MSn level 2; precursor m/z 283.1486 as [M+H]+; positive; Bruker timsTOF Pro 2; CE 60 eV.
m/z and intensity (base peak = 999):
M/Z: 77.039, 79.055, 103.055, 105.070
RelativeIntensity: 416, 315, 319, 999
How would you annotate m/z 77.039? C6H5+
Which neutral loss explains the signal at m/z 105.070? C6H14N2O2S
Which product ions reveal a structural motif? 77.039 = phenyl
Neutral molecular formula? C14H22N2O2S
Structure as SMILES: Cc1ccccc1CN1CCCN(S(C)(=O)=O)CC1
